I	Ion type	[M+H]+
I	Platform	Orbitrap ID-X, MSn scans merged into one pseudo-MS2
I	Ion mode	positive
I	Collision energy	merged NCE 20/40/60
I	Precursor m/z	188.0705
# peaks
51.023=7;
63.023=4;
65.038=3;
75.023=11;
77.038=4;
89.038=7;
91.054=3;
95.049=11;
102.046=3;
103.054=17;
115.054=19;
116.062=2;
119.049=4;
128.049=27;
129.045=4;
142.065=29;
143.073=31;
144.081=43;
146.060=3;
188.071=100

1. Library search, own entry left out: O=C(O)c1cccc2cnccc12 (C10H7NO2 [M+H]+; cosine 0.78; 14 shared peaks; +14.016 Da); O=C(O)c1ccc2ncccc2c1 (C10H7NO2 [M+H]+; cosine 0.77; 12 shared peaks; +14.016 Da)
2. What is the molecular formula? C11H9NO2
3. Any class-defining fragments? 77.038 = phenyl
4. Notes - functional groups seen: carboxylic acid; benzene ring; pyridine
5. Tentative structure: Cc1ccc2cc(C(=O)O)ccc2n1
